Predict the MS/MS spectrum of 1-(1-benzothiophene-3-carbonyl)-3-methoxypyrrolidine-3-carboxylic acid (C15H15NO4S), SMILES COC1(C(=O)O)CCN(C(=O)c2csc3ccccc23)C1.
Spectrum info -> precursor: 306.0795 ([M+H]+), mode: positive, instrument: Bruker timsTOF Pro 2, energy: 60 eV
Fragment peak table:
89.040 <975>
133.011 <1000>
161.006 <635>
